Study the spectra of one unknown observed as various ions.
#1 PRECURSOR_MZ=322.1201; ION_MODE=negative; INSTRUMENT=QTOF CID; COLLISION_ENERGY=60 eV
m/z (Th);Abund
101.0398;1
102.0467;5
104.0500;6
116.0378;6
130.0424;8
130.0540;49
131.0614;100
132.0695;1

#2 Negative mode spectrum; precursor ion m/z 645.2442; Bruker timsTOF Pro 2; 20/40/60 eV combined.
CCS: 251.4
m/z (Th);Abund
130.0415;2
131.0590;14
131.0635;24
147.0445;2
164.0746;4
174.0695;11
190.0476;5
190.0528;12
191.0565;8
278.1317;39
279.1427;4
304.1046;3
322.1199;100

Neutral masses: 323.1274 from 322.1201 as [M-H]-, 323.1257 from 645.2442 as [2M-H]-.
1. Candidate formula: C18H17N3O3
2. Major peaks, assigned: from the [2M-H]- precursor, 322.1199 C18H16N3O3-, 278.1317 C17H16N3O-, 190.0528 C10H8NO3-
3. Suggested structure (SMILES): c12ccc(C)cc1c(C(=O)NC(Cc1ccccc1)C(=O)O)n[nH]2
